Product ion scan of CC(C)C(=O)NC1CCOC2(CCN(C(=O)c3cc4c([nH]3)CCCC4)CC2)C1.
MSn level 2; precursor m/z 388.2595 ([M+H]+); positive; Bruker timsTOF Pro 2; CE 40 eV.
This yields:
mass/charge  INTENSITY
=========================
74.0607      0.11
81.0707      0.05
88.0762      0.05
98.0968      0.05
107.0861     0.03
110.0968     0.64
120.0813     0.03
124.1129     0.02
125.0965     0.02
136.1122     0.06
144.1023     0.24
148.0760     1.00
154.1228     0.35
212.1648     0.30
223.1799     0.02
241.1911     0.74
CCS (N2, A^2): 195.7
